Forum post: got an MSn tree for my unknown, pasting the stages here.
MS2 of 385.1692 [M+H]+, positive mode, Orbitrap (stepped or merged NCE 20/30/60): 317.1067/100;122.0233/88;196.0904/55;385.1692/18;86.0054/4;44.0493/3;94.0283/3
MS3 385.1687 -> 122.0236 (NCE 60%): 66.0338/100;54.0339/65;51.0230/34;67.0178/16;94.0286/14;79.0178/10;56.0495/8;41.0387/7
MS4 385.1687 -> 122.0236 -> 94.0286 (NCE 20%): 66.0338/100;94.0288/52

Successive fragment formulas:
C20H25N4O2S+ -(C14H21N3S)-> C6H4NO2+ -(CO)-> C5H4NO+
FORMULA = C20H24N4O2S
SMILES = O=C(c1ccc(OC2CCCC2)nc1)N1CC2CN(c3nccs3)CC2C1
